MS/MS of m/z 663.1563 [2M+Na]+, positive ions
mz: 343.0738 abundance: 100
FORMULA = C15H16N2O4S
PRECURSOR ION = C30H32N4NaO8S2+
INSTRUMENT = Bruker timsTOF Pro 2
COLLISION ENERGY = stepped 20/40/60 eV
CCS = 252.6
